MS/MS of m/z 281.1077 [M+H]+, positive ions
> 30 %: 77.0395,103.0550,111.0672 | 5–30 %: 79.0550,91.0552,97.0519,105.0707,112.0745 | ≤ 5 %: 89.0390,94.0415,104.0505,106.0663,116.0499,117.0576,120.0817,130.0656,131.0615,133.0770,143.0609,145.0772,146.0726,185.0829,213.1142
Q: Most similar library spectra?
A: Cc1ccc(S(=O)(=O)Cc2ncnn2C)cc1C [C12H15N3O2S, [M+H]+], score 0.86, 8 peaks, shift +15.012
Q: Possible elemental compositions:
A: C7H11F3N8O (-1.3 ppm), C6H15F3N4O5 (+3.5 ppm), C12H16N4O2S (+3.7 ppm); 31 CHNOPSFCl formulas within 10 ppm
Q: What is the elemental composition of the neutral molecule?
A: C12H16N4O2S
Q: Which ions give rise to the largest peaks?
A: 111.0672 C4H7N4+, 105.0707 C8H9+, 103.0550 C8H7+, 91.0552 C7H7+, 77.0395 C6H5+
Q: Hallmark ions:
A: 77.0395 = phenyl
Q: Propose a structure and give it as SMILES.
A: CCc1n[nH]c(NS(=O)(=O)c2cc(C)ccc2C)n1
Q: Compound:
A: N-(3-ethyl-1H-1,2,4-triazol-5-yl)-2,5-dimethylbenzene-1-sulfonamide
Q: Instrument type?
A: Bruker timsTOF Pro 2
Q: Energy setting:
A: 60 eV
Q: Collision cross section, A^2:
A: 165.8
